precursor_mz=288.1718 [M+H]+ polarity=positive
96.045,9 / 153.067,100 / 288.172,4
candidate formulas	C15H26ClNO2 (-2.4 ppm), C16H21N3O2 (+4.0 ppm), C13H25ClF3N (+6.1 ppm), C9H18FN9O (+9.4 ppm); 16 CHNOPSFCl formulas within 10 ppm
formula	C16H21N3O2
fragments	153.067 C7H9N2O2+
smiles	Cc1ccc(C)c(N(C)Cc2cn(C)c(=O)n(C)c2=O)c1
name	5-{[(2,5-dimethylphenyl)(methyl)amino]methyl}-1,3-dimethyl-1,2,3,4-tetrahydropyrimidine-2,4-dione
instrument	Bruker timsTOF Pro 2
collision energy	20 eV
